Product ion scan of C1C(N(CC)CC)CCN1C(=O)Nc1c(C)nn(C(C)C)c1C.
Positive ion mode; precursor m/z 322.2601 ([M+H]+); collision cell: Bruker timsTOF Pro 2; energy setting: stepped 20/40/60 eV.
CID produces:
n	mz	Abundance	annotation
1	70.0655	18	C4H8N+
2	72.0810	8	C4H10N+
3	86.0967	15	C5H12N+
4	110.0720	6	C5H8N3+
5	115.1236	22	C6H15N2+
6	138.0669	29	C6H8N3O+
7	141.1029	28	C7H13N2O+
8	143.1551	31	C8H19N2+
9	169.1343	44	C9H17N2O+
10	180.1137	35	C9H14N3O+
11	294.2288	7	C15H28N5O+
12	322.2605	100	C17H32N5O+
CCS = 182.5
